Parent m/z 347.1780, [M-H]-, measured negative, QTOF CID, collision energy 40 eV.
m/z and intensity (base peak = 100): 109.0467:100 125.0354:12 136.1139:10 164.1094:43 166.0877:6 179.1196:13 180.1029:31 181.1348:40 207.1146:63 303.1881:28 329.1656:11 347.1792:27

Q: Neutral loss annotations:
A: H2O (water) to 329.1656; CO2 (carbon dioxide) to 303.1881
Q: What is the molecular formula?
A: C19H25FN2O3
Q: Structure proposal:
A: O=C(CN1C(C(=O)O)CC2CCCCC21)NCCc1ccc(F)cc1
